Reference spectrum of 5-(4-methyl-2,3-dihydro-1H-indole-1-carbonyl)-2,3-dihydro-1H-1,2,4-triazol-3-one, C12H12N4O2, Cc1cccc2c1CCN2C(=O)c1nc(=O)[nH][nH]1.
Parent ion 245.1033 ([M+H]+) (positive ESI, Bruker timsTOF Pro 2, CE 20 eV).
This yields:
INTENSE [over 30%]	107.0499, 245.1037
MODERATE [5 to 30%]	112.0149, 133.0892, 134.0972, 160.0764, 161.0727, 187.0506
FAINT [up to 5%]	77.0385, 79.0544, 132.0813
Collision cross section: 151.0
